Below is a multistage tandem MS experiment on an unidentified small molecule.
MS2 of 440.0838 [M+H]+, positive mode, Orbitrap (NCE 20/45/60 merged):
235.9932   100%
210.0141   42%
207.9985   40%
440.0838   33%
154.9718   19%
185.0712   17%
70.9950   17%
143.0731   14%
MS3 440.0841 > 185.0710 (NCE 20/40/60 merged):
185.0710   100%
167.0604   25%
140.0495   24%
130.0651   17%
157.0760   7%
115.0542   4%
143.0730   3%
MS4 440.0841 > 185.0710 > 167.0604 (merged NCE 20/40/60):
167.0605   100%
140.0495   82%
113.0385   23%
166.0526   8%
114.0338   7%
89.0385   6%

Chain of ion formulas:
C22H19ClN3O3S+ -(C11H10ClNO2S)-> C11H9N2O+ -(H2O)-> C11H7N2+
Q: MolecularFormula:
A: C22H18ClN3O3S
Q: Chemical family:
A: Organic acids and derivatives > Carboxylic acids and derivatives > Amino acids, peptides, and analogues
Q: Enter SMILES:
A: Cc1nc(-c2ccccc2Cl)sc1C(=O)NC(Cc1c[nH]c2ccccc12)C(=O)O
